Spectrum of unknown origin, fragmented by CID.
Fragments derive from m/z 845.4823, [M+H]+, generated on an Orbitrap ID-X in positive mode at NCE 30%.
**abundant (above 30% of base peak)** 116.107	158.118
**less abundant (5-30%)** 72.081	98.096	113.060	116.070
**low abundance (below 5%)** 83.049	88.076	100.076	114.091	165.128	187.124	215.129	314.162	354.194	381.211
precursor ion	C43H66FN6O10+
formula	C43H65FN6O10
name	Solithromycin
smiles	CCC1OC(=O)C(C)(F)C(=O)C(C)C(OC2OC(C)CC(N(C)C)C2O)C(C)(OC)CC(C)C(=O)C(C)C2N(CCCCn3cc(-c4cccc(N)c4)nn3)C(=O)OC12C
